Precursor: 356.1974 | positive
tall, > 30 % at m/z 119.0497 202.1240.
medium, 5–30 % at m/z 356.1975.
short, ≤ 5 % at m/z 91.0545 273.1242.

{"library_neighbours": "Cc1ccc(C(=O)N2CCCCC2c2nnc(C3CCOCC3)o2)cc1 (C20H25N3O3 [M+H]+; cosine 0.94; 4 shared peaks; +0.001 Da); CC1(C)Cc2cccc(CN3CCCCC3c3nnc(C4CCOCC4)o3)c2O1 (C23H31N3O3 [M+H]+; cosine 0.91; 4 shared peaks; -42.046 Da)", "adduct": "[M+H]+", "candidate_formulas": "C20H25N3O3 (+1.5 ppm), C19H30ClNO3 (-3.7 ppm), C18H24F3N3O (+8.4 ppm); 45 CHNOPSFCl formulas within 10 ppm", "formula": "C20H25N3O3", "fragments": "202.1240 C13H16NO+; 119.0497 C8H7O+", "smiles": "Cc1cccc(C(=O)N2CCCCC2c2nnc(C3CCOCC3)o2)c1", "instrument": "Bruker timsTOF Pro 2", "collision_energy": "20 eV", "ccs": "191.3"}
